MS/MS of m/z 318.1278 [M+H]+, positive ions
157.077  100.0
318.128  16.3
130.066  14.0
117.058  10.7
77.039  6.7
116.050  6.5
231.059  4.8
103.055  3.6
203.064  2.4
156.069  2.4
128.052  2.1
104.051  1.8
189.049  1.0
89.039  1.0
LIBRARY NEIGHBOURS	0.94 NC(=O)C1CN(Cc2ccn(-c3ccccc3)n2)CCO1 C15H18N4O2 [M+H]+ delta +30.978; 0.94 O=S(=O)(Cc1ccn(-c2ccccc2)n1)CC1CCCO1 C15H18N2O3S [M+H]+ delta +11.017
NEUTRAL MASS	317.1198
FORMULA	C16H19N3O2S
FRAGMENTS	231.059 C12H11N2OS+; 157.077 C10H9N2+; 77.039 C6H5+
NEUTRAL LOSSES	C4H9NO (morpholine) to 231.059
DIAGNOSTIC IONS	77.039 = phenyl
SMILES	C(SCc1ccn(-c2ccccc2)n1)C(=O)N1CCOCC1
INSTRUMENT	Bruker timsTOF Pro 2
COLLISION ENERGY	20/40/60 eV combined
CCS	172.4
